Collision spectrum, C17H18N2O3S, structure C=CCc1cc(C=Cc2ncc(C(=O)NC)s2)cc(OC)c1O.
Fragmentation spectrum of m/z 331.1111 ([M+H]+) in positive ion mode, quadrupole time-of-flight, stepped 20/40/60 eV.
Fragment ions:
strong [over 30%]:
331.1120
medium [5 to 30%]:
129.0704 / 157.0652 / 175.0752 / 217.0199 / 242.0639 / 244.0428 / 258.0581 / 289.0643 / 299.0856 / 301.0652 / 315.0803
